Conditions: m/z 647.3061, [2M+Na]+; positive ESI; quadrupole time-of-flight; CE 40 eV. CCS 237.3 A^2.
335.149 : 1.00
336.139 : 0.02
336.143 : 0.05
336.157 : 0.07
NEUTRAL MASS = 312.1586
FORMULA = C17H20N4O2
FRAGMENTS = 335.149 C17H20N4NaO2+
